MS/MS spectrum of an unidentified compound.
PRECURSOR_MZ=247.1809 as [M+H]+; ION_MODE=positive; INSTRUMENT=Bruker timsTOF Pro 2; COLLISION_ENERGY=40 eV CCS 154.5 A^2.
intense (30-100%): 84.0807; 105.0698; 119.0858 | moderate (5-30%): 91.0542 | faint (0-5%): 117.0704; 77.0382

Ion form [M+H]+; neutral M computed as 247.1809 - 1.0073 = 246.1736.
A 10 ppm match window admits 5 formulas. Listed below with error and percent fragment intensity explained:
C15H22N2O +1.7 ppm, 100%
C12H23FN2O2 -3.0 ppm, 55%
C8H19FN8 +7.9 ppm, 75%
Formula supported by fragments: C15H22N2O, +1.7 ppm, RDBE 6.
Reading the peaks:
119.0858 C9H11+, loss of C6H12N2O
117.0704 C9H9+, loss of C6H14N2O
105.0698 C8H9+, loss of C7H14N2O
91.0542 C7H7+, loss of C8H16N2O; benzyl/tropylium
84.0807 C5H10N+, loss of C10H13NO; tetrahydropyridinium (piperidine type)
Structural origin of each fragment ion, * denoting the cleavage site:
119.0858 *CCc1ccccc1C
117.0704 *CCc1ccccc1C
105.0698 *Cc1ccccc1C
91.0542 *c1ccccc1C
Pretty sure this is c1ccc(C)c(CCC(=O)N2CCCC(N)C2)c1 - formula checks out as C15H22N2O.
